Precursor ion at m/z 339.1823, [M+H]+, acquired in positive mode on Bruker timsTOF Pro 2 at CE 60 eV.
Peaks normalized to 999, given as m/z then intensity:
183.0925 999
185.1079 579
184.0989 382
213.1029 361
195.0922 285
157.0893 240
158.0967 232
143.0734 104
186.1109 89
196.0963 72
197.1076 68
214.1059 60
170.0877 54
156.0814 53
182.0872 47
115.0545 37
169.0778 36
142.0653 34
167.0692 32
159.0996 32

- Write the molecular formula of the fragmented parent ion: C19H23N4O2+
- For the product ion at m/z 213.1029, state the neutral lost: C6H10N2O
- Molecular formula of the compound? C19H22N4O2
- Can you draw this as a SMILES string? Cc1nnc(C2CN(c3c(C)c(C)nc4ccccc34)CC(C)O2)o1
- What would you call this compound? 2,3-dimethyl-4-[(2R,6R)-2-methyl-6-(5-methyl-1,3,4-oxadiazol-2-yl)morpholin-4-yl]quinoline
